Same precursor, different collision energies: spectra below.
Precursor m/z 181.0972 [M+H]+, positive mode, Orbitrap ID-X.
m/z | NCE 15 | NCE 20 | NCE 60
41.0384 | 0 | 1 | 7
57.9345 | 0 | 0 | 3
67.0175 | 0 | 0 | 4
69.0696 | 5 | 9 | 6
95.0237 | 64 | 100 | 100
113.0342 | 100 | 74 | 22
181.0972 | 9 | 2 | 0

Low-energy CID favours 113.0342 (C4H5N2O2+), whereas high-energy CID favours 95.0237 (C4H3N2O+).
Question: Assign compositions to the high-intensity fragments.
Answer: 113.0342 C4H5N2O2+, 95.0237 C4H3N2O+
Question: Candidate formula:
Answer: C9H12N2O2
Question: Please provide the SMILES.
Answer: O=C(O)c1ccnn1C1CCCC1
Question: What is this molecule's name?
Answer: 1-cyclopentyl-1H-pyrazole-5-carboxylic acid
